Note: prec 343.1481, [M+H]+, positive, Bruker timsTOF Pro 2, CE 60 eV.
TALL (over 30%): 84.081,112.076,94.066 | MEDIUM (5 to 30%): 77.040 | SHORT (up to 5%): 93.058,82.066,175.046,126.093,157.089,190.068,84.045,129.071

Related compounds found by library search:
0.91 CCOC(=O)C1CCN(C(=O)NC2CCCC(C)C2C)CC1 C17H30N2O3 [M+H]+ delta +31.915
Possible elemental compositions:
C19H22N2O2S (+1.8 ppm), C24H19FO (-3.4 ppm), C10H19N10O2P (-6.4 ppm); 65 CHNOPSFCl formulas within 10 ppm
Assigned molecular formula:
C19H22N2O2S
Main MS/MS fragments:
112.076 C6H10NO+; 94.066 C6H8N+; 84.081 C5H10N+
Assigned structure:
c1csc(-c2cccc(NC(=O)C3CCN(C(C)=O)CC3)c2)c1C
